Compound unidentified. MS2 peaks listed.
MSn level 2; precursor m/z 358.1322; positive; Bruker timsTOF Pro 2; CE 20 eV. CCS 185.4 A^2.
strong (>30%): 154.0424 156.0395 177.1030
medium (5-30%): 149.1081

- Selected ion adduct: [M+H]+
- What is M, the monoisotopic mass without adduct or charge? 357.1244
- formula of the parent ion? C19H21ClN3O2+
- Major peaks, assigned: 177.1030 C10H13N2O+; 154.0424 C8H9ClN+; 149.1081 C9H13N2+
- Which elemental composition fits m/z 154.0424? C8H9ClN+
- The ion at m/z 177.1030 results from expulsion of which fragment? C9H8ClNO
- Which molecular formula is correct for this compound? C19H20ClN3O2
- Compute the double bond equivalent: 11
- Groups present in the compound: amide, lactam, aniline nitrogen, benzene ring, aryl chloride
- Structure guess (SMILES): Cc1ccc(Cl)cc1NCC(=O)N1c2ccccc2NC(=O)C1(C)C
